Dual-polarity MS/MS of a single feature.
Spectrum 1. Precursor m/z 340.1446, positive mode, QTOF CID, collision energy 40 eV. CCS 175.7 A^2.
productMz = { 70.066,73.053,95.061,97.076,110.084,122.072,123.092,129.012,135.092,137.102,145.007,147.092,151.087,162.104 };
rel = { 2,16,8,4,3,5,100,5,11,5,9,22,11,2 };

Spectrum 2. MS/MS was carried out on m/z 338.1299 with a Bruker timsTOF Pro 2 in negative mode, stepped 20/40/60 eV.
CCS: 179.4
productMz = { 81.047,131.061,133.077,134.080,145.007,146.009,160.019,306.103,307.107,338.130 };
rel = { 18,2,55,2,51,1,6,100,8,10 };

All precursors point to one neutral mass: 339.1373 from 340.1446 as [M+H]+; 339.1372 from 338.1299 as [M-H]-.
{"formula": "C14H21N5O3S", "fragments": "from the [M+H]+ precursor, 151.087 C8H11N2O+, 147.092 C9H11N2+, 145.007 C4H5N2O2S+, 135.092 C8H11N2+, 123.092 C7H11N2+", "smiles": "COC1CC(c2nc(C)c(C)[nH]2)N(S(=O)(=O)c2ccnn2C)C1"}
